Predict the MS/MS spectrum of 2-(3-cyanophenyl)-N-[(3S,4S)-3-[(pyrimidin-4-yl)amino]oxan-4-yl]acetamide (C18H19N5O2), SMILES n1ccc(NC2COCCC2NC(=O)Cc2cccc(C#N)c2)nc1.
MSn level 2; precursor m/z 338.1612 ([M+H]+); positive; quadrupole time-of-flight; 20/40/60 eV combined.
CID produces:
above 30% of base peak: 338.162 [C18H20N5O2+] | 5-30%: 83.050 [C5H7O+], 96.056 [C4H6N3+], 100.076 [C5H10NO+], 108.056 [C5H6N3+], 116.051 [C8H6N+], 178.098 [C9H12N3O+], 195.125 [C9H15N4O+]
CCS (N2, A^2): 175.6
